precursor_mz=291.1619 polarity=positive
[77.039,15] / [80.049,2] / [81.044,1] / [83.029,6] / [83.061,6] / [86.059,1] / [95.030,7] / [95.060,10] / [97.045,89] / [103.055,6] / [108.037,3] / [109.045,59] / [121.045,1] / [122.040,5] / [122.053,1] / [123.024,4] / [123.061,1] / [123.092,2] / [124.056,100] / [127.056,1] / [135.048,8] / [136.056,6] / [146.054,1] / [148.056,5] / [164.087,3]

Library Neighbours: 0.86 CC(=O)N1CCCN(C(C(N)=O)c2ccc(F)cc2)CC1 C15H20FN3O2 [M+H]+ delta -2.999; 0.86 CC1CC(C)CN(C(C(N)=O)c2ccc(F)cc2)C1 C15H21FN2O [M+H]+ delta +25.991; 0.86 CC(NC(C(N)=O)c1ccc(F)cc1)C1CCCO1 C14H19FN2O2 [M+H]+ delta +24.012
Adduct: [M+H]+
Formula: C15H19FN4O
Precursor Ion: C15H20FN4O+
Fragments: 124.056 C7H7FN+, 109.045 C7H6F+, 97.045 C6H6F+, 95.060 C5H7N2+, 77.039 C6H5+
Diagnostic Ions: 109.045 = fluorobenzyl, 77.039 = phenyl
Smiles: c1c(C)cnn1CC(C)NC(C(N)=O)c1ccc(F)cc1
Name: 2-(4-fluorophenyl)-2-{[1-(4-methyl-1H-pyrazol-1-yl)propan-2-yl]amino}acetamide
Instrument: Bruker timsTOF Pro 2
Collision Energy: 60 eV
Ccs: 165.4
